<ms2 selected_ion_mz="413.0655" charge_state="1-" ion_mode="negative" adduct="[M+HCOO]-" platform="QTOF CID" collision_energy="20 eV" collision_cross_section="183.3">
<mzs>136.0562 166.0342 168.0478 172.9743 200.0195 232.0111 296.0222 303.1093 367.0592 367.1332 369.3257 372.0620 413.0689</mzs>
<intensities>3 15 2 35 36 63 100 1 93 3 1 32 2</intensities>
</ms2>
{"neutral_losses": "CH2O2 (formic acid from the adduct) to 367.0592", "formula": "C16H17FN2O3S2", "groups": "amide; aniline nitrogen; sulfonamide; benzene ring; thiophene; aryl fluoride", "smiles": "CC(=O)NCCc1ccc(S(=O)(=O)N2CCc3c(F)cccc32)s1"}
